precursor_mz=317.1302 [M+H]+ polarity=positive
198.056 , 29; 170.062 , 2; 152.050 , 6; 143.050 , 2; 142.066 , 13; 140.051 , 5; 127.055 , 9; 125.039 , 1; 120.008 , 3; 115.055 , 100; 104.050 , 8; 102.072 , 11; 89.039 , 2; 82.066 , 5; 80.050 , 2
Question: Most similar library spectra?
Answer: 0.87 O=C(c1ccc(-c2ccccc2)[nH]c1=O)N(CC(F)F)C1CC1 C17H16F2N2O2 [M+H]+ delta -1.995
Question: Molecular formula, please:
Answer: C17H17FN2O3
Question: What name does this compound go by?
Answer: 3-[(2S,4S)-4-fluoro-2-(hydroxymethyl)pyrrolidine-1-carbonyl]-6-phenyl-1,2-dihydropyridin-2-one
Question: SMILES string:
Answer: O=C(c1ccc(-c2ccccc2)[nH]c1=O)N1CC(F)CC1CO
Question: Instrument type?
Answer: Bruker timsTOF Pro 2
Question: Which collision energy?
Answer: 60 eV
Question: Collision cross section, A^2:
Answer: 172.6
